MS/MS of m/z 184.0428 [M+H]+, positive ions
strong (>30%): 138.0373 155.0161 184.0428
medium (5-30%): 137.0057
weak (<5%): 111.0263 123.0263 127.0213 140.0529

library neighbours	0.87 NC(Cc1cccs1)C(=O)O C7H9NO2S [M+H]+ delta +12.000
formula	C8H9NO2S
fragments	155.0161 C7H7O2S+, 138.0373 C7H8NS+, 137.0057 C7H5OS+
rdbe	5
smiles	O=C(O)C1NCCc2sccc21
instrument	Orbitrap ID-X
collision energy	20% (normalized)
